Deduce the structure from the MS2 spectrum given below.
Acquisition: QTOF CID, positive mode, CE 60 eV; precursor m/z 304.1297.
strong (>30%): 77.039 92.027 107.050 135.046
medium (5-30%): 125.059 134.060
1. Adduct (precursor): [M+H]+
2. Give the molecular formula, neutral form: C15H17N3O4
3. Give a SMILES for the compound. COc1cccc(C(=O)NC2COCC2Oc2cn[nH]c2)c1
